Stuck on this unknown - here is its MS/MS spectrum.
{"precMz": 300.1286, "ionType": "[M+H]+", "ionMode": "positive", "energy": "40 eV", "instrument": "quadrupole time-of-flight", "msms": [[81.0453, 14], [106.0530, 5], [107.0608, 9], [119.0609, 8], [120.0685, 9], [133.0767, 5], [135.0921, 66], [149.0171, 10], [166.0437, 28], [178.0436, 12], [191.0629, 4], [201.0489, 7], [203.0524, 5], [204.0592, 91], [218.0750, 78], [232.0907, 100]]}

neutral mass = 299.1205
precursor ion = C15H18N5S+
fragments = 232.0907 C12H14N3S+; 218.0750 C11H12N3S+; 204.0592 C10H10N3S+; 166.0437 C7H8N3S+; 135.0921 C8H11N2+
formula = C15H17N5S
rdbe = 10
groups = aniline nitrogen; piperidine; thiophene; imidazole; pyrimidine
smiles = Cc1csc2ncnc(N3CCCCC3c3ncc[nH]3)c12
